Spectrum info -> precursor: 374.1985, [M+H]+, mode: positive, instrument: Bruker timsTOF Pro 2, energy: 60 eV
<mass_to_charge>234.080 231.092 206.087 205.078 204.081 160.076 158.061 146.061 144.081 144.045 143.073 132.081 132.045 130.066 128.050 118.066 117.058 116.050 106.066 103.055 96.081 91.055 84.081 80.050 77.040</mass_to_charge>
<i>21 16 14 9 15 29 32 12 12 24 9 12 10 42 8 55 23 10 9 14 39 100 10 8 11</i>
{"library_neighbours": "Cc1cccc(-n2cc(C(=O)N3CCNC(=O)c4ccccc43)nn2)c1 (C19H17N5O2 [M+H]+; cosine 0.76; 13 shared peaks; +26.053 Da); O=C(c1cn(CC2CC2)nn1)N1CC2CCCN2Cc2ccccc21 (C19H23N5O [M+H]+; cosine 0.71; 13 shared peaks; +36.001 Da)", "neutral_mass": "373.1903", "candidate_formulas": "C22H23N5O (+2.6 ppm), C16H28FN5O2S (-9.5 ppm), C16H34ClFNO3P (-9.8 ppm); 52 CHNOPSFCl formulas within 10 ppm", "formula": "C22H23N5O", "fragments": "234.080 C13H8N5+, 158.061 C10H8NO+, 144.045 C9H6NO+, 130.066 C9H8N+, 118.066 C8H8N+, 117.058 C8H7N+, 96.081 C6H10N+, 91.055 C7H7+", "smiles": "C1CCN2Cc3ccccc3N(C(=O)c3cn(-c4ccc(C)cc4)nn3)CC12"}
